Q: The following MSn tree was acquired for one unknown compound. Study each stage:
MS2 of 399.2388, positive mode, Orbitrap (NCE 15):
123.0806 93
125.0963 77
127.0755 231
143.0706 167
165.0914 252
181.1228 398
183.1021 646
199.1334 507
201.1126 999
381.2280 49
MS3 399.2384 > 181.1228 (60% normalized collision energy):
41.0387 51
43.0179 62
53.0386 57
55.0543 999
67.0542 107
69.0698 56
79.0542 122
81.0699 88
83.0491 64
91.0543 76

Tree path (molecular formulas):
C21H35O7+ -(C10H18O5)-> C11H17O2+
ADDUCT	[M+H]+
FORMULA	C21H34O7
SMILES	CCC(CC1CCC(C(C)C(=O)O)O1)OC(=O)C(C)C1CCC(CC(C)=O)O1
